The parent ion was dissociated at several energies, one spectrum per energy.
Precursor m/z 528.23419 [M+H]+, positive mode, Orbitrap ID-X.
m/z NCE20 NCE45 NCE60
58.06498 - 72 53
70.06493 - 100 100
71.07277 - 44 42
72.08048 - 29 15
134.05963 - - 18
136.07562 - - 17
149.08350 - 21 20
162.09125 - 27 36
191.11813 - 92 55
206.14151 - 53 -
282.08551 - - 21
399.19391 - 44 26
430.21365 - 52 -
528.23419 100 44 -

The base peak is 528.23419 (C26H29F3N7O2+) when the collision energy is low and 70.06493 (C4H8N+) when it is high.
Question: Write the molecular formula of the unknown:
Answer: C26H28F3N7O2
Question: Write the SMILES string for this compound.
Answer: COc1cc(N2CCN(C)CC2)ccc1Nc1ncc2c(n1)N(C)c1ccccc1C(=O)N2CC(F)(F)F
Question: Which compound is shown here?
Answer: DCLK1-IN-1
